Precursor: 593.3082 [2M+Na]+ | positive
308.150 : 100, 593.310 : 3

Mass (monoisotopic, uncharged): 285.1590. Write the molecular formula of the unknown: C15H19N5O. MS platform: Bruker timsTOF Pro 2. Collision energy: stepped 20/40/60 eV. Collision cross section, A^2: 258.8.
